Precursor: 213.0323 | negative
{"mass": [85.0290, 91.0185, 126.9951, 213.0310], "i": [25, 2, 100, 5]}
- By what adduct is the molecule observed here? [M-H]-
- Formula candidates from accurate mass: C10H11ClO3 (-0.4 ppm), C8H13ClF2S (+0.6 ppm), C9H3FN6 (-3.5 ppm); 10 CHNOPSFCl formulas within 5 ppm
- Formula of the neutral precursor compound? C10H11ClO3
- The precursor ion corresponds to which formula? C10H10ClO3-
- Which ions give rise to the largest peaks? 126.9951 C6H4ClO-, 85.0290 C4H5O2-
- Ring/double-bond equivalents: 5
- Identify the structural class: Benzenoids > Benzene and substituted derivatives > Phenoxyacetic acid derivatives
- Assigned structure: CC(C)(Oc1ccc(Cl)cc1)C(=O)O
- Can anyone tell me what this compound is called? clofibric acid
- MS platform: Orbitrap ID-X
- Which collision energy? merged NCE 15/20/60
